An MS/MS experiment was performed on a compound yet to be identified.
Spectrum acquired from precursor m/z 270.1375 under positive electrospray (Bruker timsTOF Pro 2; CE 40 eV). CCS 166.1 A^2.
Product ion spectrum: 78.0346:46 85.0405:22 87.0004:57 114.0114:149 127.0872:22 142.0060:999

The [M+H]+ assignment implies a neutral mass of 270.1375 - 1.0073 = 269.1302 Da.
18 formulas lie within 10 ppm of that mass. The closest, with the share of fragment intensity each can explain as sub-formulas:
C13H20ClN3O +2.7 ppm, 100%
C11H19N5OS -3.0 ppm, 100%
C12H20N3O2P +3.4 ppm, 100%
C11H16FN5O2 +5.3 ppm, 100%
Fragment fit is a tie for C13H20ClN3O and C11H19N5OS. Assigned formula C13H20ClN3O (+2.7 ppm, RDBE 5).
How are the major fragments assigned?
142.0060 C6H5ClNO+, loss of C7H16N2
114.0114 C5H5ClN+, loss of C8H16N2O
78.0346 C5H4N+, loss of C8H17ClN2O
Assign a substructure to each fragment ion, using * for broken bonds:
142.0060 *C(=O)c1cc(Cl)cn1C
114.0114 *c1cc(Cl)cn1C
78.0346 *c1cc(*)n(C)c1
The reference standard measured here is 4-chloro-1-methyl-N-propyl-N-(pyrrolidin-3-yl)-1H-pyrrole-2-carboxamide, C13H20ClN3O, c1(Cl)cc(C(=O)N(CCC)C2CCNC2)n(C)c1.
